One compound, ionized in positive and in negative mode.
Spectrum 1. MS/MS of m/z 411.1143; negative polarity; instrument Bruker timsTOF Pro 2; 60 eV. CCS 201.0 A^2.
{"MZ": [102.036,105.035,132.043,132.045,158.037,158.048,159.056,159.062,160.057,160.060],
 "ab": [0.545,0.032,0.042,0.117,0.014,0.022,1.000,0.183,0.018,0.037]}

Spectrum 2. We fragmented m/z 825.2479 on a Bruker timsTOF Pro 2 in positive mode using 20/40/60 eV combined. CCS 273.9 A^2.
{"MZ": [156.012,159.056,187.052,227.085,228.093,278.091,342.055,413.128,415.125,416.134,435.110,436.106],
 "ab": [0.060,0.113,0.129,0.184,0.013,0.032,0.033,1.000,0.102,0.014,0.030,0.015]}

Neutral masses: 412.1216 from 411.1143 as [M-H]-; 412.1203 from 825.2479 as [2M+H]+.
{"formula": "C20H20N4O4S", "fragments": "from the [M-H]- precursor, 159.056 C9H7N2O-; 132.045 C8H6NO-; 105.035 C7H5O-; 102.036 C7H4N-", "smiles": "O=C(Cc1n[nH]c(=O)c2ccccc12)Nc1ccc(S(=O)(=O)N2CCCC2)cc1"}
